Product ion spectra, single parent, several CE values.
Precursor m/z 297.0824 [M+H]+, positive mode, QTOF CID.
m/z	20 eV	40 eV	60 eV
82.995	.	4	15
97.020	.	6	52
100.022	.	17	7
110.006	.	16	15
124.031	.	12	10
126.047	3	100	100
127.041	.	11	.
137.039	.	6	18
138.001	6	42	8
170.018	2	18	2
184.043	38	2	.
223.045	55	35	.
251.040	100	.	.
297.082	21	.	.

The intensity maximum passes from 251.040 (C10H8FN4OS+) at low energy to 126.047 (C5H5FN3+) at high energy.
{"formula": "C12H13FN4O2S", "name": "ethyl 2-{[(6-fluoropyrimidin-4-yl)amino]methyl}-5-methyl-1,3-thiazole-4-carboxylate", "smiles": "CCOC(=O)c1nc(CNc2cc(F)ncn2)sc1C"}
